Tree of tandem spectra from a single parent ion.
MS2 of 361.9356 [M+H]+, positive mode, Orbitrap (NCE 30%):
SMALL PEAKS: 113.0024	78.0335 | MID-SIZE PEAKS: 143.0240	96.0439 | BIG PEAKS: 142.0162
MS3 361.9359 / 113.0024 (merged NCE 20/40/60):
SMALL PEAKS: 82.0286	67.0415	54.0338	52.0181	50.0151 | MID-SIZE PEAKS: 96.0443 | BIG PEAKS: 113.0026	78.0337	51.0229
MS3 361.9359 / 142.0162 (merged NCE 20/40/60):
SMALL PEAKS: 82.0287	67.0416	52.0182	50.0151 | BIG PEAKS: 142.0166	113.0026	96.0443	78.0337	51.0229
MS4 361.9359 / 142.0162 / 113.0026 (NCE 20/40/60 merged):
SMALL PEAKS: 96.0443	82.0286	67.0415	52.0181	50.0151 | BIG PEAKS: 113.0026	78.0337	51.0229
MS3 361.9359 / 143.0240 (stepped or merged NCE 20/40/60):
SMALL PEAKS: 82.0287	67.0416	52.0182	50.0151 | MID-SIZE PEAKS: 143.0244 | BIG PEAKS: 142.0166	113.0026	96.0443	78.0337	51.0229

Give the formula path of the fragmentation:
C11H10BrClN3O2S+, minus C6H5BrO2S gives C5H5ClN3+, minus HN2 gives C5H4ClN+
Question: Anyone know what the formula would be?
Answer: C11H9BrClN3O2S
Question: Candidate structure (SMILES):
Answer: O=S(=O)(NNc1cccc(Cl)n1)c1ccc(Br)cc1
